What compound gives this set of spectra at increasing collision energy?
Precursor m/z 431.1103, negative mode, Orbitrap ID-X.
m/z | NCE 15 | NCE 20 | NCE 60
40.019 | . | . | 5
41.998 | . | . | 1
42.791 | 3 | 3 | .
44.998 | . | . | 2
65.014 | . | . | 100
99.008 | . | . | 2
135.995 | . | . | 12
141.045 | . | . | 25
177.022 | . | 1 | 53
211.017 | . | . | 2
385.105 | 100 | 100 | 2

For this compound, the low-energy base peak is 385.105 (C17H17ClF3N4O-) and the high-energy base peak is 65.014 (C3HN2-).
Precursor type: [M+HCOO]-
Peak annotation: 385.105 C17H17ClF3N4O-; 141.045 C9H5N2-; 65.014 C3HN2-
MolecularFormula: C17H18ClF3N4O
Inferred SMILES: O=C(NCC1CCN(CC(F)(F)F)C1)c1cc(-c2ccccc2Cl)n[nH]1
